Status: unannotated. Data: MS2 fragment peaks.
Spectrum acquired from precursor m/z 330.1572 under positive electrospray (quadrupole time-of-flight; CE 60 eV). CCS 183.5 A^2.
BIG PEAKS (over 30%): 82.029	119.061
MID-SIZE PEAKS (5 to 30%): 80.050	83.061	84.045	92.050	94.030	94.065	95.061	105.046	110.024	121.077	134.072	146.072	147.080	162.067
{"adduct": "[M+H]+", "formula": "C16H19N5O3", "smiles": "c1(C(=O)NC2CC(=O)N(C3CC3)C2c2ccnn2C)cc(C)no1"}
